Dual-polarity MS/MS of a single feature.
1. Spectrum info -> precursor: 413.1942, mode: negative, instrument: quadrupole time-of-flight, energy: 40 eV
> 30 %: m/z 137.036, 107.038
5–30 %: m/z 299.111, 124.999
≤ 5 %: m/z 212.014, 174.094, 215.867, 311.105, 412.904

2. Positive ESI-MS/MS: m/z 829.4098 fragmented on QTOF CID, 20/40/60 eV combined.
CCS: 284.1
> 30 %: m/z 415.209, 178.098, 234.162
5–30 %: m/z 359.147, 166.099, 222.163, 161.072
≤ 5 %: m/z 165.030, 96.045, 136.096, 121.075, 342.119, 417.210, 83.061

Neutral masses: 414.2015 from 413.1942 as [M-H]-; 414.2013 from 829.4098 as [2M+H]+.
formula	C20H26N6O4
fragments	from the [2M+H]+ precursor, 415.209 C20H27N6O4+, 234.162 C13H20N3O+, 178.098 C9H12N3O+, 166.099 C8H12N3O+, 161.072 C9H9N2O+
smiles	Cc1ncc([N+](=O)[O-])cc1C(=O)NCC1CC(=O)N(C(C)(C)C)C1c1cnn(C)c1
